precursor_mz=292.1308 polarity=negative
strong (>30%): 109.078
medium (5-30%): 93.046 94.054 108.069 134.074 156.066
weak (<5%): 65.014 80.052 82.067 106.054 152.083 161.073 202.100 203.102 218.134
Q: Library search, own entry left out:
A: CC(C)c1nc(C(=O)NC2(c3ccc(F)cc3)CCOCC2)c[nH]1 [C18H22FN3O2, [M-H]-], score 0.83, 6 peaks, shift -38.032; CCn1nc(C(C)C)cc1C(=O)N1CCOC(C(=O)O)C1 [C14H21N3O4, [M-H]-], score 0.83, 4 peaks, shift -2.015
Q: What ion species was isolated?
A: [M-H]-
Q: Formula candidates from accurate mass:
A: C14H19N3O4 (+1.8 ppm), C12H24FN3S2 (-5.1 ppm), C12H16FN7O (-6.7 ppm); 20 CHNOPSFCl formulas within 10 ppm
Q: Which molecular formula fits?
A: C14H19N3O4
Q: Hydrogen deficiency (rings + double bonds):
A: 7
Q: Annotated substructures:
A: carboxylic acid, amide, pyrrolidine, imidazole
Q: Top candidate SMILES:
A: CC(C)c1nc(C(=O)N2CC3COCC3(C(=O)O)C2)c[nH]1
Q: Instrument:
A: Bruker timsTOF Pro 2
Q: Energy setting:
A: 60 eV
Q: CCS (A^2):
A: 168.3
